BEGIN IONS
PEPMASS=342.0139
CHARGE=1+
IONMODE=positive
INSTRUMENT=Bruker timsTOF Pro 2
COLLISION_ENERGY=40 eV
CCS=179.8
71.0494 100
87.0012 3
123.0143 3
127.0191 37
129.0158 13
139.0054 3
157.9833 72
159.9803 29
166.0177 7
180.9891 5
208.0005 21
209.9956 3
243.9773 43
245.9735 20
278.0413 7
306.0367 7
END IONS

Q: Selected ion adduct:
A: [M+H]+
Q: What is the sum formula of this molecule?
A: C13H12ClN3O2S2
Q: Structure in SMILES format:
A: C1COC(C(=O)Nc2ccc(Sc3nncs3)c(Cl)c2)C1
